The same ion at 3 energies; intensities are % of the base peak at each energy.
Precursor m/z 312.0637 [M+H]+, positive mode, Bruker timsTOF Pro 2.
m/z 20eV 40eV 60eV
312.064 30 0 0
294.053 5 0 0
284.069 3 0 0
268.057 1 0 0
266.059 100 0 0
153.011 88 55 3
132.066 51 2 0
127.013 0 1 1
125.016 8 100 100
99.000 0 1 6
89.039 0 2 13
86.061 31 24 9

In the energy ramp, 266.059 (C13H13ClNO3+) starts as the base peak and 125.016 (C7H6Cl+) ends as it.
fragments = 266.059 C13H13ClNO3+; 153.011 C8H6ClO+; 132.066 C5H10NO3+; 125.016 C7H6Cl+; 89.039 C7H5+; 86.061 C4H8NO+
formula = C14H14ClNO5
smiles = O=C(O)C1COCCN1C(=O)C1Cc2cc(Cl)ccc2O1
